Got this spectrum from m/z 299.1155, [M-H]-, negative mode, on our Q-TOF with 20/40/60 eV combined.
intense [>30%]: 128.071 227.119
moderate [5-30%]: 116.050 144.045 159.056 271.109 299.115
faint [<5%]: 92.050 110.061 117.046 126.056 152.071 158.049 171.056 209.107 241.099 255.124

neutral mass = 300.1222
precursor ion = C15H15N4O3-
fragments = 128.071 C6H10NO2-, 126.056 C6H8NO2-
formula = C15H16N4O3
rdbe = 10
groups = carboxylic acid, amide, benzene ring, pyrrolidine
smiles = CC1(C(=O)O)CCN(C(=O)c2cn(-c3ccccc3)nn2)C1
